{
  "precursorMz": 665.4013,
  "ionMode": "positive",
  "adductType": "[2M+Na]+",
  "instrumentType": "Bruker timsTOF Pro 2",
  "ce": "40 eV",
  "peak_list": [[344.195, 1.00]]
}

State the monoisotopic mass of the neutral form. 321.2052. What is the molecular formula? C17H27N3O3. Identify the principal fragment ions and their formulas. 344.195 C17H27N3NaO3+.
